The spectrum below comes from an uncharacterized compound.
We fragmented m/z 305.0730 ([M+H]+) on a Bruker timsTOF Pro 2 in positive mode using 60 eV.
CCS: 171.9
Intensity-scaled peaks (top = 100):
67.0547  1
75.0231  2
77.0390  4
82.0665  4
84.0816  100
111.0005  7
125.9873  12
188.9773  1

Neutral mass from [M+H]+: 305.0730 - 1.0073 = 304.0657 Da.
Got 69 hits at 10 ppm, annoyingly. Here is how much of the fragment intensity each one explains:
C10H11ClF2N6O +2.1 ppm, 100%
C10H16N4O3S2 -2.2 ppm, 100%
C12H17ClN2O3S +2.9 ppm, 100%
Spectrum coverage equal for C12H17ClN2O3S and C10H16N4O3S2. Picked C12H17ClN2O3S, +2.9 ppm, RDBE 5.
Peak-by-peak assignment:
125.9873 C6H3ClO+, loss of C6H15N2O2S
111.0005 C4H3N2S+, loss of C8H15ClO3
84.0816 C5H10N+, loss of C7H8ClNO3S; tetrahydropyridinium (piperidine type)
82.0665 C5H8N+, loss of C7H10ClNO3S
77.0390 C6H5+, loss of C6H13ClN2O3S; phenyl
Substructures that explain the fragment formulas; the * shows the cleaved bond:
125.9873 *Oc1ccc(*)cc1Cl
84.0816 *C1CCCNC1
82.0665 *C1CCCNC1
Confirmed: COc1ccc(S(=O)(=O)NC2CCCNC2)cc1Cl (C12H17ClN2O3S).
